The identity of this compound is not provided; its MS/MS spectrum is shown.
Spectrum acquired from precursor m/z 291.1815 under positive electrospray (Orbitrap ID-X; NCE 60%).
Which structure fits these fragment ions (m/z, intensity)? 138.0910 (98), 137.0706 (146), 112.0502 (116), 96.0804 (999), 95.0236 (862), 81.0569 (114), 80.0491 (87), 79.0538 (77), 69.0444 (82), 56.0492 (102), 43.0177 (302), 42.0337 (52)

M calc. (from [M+H]+): 291.1815 - 1.0073 = 290.1742 Da
Candidates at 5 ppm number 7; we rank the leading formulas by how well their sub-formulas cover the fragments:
C15H22N4O2 -0.2 ppm, 100%
C12H23FN4O3 -4.1 ppm, 67%
C8H22N10S -2.5 ppm, 50%
C10H23ClN8 +2.8 ppm, 50%
C14H26O6 +4.4 ppm, 10%
Result: C15H22N4O2 explains the most MS/MS signal at -0.2 ppm, RDBE 7.
Main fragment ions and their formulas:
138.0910 C8H12NO+, loss of C7H11N3O
137.0706 C7H9N2O+, loss of C8H14N2O
112.0502 C4H6N3O+, loss of C11H17NO
96.0804 C6H10N+, loss of C9H13N3O2
95.0236 C4H3N2O+, loss of C11H20N2O
80.0491 C5H6N+, loss of C10H17N3O2
56.0492 C3H6N+, loss of C12H17N3O2
Compound: Cc1noc(C)c1C(C)(C)NC(=O)c1cnn(C(C)C)c1; Formula: C15H22N4O2
